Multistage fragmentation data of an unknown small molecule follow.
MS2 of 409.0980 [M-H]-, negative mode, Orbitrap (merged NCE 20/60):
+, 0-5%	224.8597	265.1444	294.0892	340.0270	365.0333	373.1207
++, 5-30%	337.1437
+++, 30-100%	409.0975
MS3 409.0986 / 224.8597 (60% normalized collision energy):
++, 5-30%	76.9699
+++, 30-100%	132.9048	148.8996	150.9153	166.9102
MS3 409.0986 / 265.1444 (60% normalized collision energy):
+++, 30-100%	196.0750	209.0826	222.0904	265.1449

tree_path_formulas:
C22H19Cl2N4-, minus C6H2Cl2 gives C16H17N4-
FORMULA	C22H20Cl2N4
CLASS	Organoheterocyclic compounds > Quinolines and derivatives > Imidazoquinolines
SMILES	Clc1ccc(Nc2nc3ccccc3c3nc(C4CCCCC4)[nH]c23)cc1Cl
